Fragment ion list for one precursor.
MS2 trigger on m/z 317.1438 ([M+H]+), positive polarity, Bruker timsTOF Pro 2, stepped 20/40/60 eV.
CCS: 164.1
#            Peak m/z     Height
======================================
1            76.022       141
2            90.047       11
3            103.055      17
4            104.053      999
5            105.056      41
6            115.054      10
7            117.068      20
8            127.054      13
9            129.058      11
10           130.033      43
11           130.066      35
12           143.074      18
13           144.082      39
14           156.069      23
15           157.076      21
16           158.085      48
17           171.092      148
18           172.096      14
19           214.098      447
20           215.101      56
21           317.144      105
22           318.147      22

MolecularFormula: C16H20N4OS. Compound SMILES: O=C(NCCc1ccc(-n2cccn2)cc1)N1CCSCC1.
